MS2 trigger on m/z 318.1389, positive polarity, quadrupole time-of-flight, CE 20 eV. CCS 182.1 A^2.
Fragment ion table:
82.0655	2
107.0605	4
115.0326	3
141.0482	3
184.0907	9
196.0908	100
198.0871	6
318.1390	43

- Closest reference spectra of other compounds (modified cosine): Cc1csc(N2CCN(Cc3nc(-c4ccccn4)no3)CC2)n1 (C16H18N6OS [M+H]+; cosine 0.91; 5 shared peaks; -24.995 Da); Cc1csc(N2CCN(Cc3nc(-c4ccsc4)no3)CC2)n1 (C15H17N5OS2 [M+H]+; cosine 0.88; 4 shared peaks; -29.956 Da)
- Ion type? [M+H]+
- Neutral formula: C15H19N5OS
- Which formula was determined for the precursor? C15H20N5OS+
- Top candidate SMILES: Cc1csc(N2CCN(CC(=O)Nc3ccncc3)CC2)n1
- What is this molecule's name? 2-[4-(4-methyl-1,3-thiazol-2-yl)piperazin-1-yl]-N-(pyridin-4-yl)acetamide
